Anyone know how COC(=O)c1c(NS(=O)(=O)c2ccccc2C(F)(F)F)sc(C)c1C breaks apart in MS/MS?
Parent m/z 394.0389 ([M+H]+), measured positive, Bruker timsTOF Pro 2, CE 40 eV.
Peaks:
(125.030) 0.06, (126.038) 0.04, (138.002) 0.04, (145.027) 0.51, (153.025) 1.00, (185.051) 0.45, (192.994) 0.04, (208.988) 0.10
